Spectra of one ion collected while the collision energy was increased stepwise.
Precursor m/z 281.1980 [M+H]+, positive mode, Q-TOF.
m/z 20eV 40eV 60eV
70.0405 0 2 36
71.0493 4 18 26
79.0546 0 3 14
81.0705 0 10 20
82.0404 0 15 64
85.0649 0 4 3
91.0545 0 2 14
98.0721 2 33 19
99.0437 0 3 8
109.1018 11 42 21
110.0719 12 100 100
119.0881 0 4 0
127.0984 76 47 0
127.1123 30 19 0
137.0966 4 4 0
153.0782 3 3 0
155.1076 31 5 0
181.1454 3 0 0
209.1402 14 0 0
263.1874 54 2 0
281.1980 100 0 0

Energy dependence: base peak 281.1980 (C14H25N4O2+) at low CE -> 110.0719 (C5H8N3+) at high CE.
For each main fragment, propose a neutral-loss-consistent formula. 263.1874 C14H23N4O+; 209.1402 C10H17N4O+; 155.1076 C9H15O2+; 127.1123 C8H15O+; 127.0984 C5H11N4+; 110.0719 C5H8N3+; 109.1018 C8H13+; 98.0721 C4H8N3+
Deduce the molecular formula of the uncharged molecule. C14H24N4O2
Candidate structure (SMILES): CCn1ncnc1CNC(=O)C1CCCOC1C(C)C
What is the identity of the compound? N-[(1-ethyl-1H-1,2,4-triazol-5-yl)methyl]-2-(propan-2-yl)oxane-3-carboxamide
